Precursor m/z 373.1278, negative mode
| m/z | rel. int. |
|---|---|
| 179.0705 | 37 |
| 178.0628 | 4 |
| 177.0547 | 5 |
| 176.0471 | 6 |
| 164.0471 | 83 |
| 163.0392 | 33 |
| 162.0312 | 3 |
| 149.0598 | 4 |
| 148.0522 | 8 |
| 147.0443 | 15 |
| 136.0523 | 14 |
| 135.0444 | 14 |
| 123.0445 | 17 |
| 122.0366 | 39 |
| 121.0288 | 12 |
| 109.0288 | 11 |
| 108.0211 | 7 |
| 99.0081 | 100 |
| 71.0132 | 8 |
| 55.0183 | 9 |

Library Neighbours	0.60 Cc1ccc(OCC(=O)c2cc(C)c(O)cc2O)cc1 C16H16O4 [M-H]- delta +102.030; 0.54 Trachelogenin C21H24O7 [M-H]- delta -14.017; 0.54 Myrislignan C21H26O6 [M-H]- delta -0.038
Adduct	[M-H]-
Candidate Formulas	C16H24ClFN4OS (+2.0 ppm), C20H22O7 (-3.9 ppm), C16H18F4N4O2 (-4.0 ppm); 52 CHNOPSFCl formulas within 5 ppm
Formula	C20H22O7
Np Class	Shikimates and Phenylpropanoids; Lignans
Smiles	COc1cc(CC2COC(=O)C2(O)Cc2ccc(O)c(OC)c2)ccc1O
Instrument	Orbitrap ID-X
Collision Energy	NCE 60
